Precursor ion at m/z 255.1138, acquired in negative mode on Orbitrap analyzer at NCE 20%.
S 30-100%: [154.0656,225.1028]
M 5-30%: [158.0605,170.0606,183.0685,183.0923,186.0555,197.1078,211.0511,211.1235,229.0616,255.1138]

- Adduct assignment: [M-H]-
- Monoisotopic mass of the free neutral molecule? 256.1212
- Formula, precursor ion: C15H15N2O2-
- Give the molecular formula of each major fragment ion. 225.1028 C14H13N2O-; 211.1235 C14H15N2-; 197.1078 C13H13N2-; 170.0606 C11H8NO-; 154.0656 C11H8N-
- Can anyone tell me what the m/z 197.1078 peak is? C13H13N2-
- What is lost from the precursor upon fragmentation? CH2O (formaldehyde) to 225.1028; CO2 (carbon dioxide) to 211.1235
- Chemical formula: C15H16N2O2
- How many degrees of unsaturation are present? 9
- Does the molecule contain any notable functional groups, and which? carboxylic acid; tertiary amine; benzene ring; pyridine
- Annotation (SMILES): CCN1CCc2nc3ccccc3c(C(=O)O)c2C1
